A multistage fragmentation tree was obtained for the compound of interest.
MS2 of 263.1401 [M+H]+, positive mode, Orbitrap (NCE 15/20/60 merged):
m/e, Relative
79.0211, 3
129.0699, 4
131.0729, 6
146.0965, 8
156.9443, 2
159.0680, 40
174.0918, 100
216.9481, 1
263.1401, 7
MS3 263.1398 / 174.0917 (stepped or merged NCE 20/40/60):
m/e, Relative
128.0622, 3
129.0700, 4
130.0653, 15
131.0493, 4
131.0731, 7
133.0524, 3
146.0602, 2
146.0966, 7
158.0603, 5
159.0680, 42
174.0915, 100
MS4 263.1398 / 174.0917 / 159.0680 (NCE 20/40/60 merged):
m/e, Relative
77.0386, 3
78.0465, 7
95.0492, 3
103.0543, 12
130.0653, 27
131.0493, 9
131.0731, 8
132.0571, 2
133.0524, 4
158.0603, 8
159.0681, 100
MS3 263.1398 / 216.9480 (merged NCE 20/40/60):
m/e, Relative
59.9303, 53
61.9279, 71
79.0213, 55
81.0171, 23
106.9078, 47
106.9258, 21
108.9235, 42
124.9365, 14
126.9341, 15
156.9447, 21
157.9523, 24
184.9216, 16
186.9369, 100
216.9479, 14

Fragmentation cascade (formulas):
C14H19N2O3+, minus C3H7NO2 gives C11H12NO+, minus CH3 gives C10H9NO+
- Which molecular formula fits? C14H18N2O3
- What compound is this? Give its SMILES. COCC(=O)NCCc1c(C)[nH]c2ccc(O)cc12
- Known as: SPR inhibitor 3
